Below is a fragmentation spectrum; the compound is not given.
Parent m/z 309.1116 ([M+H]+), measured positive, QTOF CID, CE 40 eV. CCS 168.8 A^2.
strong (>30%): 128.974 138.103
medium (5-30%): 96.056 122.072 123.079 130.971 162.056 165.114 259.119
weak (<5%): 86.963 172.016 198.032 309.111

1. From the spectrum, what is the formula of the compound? C14H17ClN4O2
2. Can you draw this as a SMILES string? c1cc(C(=O)N2CCn3c(C(C)C)nnc3C2C)c(Cl)o1
